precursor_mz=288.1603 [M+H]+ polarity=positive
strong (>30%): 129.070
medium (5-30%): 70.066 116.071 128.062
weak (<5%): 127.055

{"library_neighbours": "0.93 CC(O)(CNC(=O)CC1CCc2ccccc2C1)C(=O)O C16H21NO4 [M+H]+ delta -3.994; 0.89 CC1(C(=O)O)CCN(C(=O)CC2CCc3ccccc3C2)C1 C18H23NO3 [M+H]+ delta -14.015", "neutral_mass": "287.1521", "formula": "C17H21NO3", "precursor_ion": "C17H22NO3+", "smiles": "O=C(O)C1CCCN1C(=O)CC1CCc2ccccc2C1", "name": "(2R)-1-[2-(1,2,3,4-tetrahydronaphthalen-2-yl)acetyl]pyrrolidine-2-carboxylic acid", "instrument": "Bruker timsTOF Pro 2", "collision_energy": "40 eV", "ccs": "164.9"}
